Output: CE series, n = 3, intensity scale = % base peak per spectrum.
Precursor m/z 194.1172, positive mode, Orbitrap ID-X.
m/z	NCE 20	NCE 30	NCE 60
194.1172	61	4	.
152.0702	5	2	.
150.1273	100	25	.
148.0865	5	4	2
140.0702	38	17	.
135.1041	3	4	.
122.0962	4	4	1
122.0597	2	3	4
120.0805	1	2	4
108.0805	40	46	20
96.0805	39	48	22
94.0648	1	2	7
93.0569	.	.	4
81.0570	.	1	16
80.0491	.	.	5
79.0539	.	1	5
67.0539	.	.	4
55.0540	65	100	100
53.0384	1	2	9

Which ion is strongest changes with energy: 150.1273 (C10H16N+) at the low end, 55.0540 (C4H7+) at the high end.
ADDUCT	[M+H]+
FRAGMENTS	150.1273 C10H16N+, 140.0702 C7H10NO2+, 108.0805 C7H10N+, 96.0805 C6H10N+, 81.0570 C5H7N+, 55.0540 C4H7+
FORMULA	C11H15NO2
SMILES	Cc1cc(C(=O)O)c(C)n1CC1CC1
